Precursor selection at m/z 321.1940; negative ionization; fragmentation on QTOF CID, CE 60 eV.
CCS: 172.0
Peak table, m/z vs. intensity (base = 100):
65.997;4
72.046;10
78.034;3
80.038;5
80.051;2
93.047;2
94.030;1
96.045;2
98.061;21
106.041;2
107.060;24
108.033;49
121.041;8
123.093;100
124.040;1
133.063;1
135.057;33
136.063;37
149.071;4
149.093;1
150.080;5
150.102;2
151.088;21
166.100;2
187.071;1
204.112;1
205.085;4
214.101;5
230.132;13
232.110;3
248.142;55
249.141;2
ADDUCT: [M-H]-
FORMULA: C16H26N4O3
SMILES: CNC(=O)CC1(O)CCCN(C(=O)c2c[nH]nc2C(C)(C)C)C1
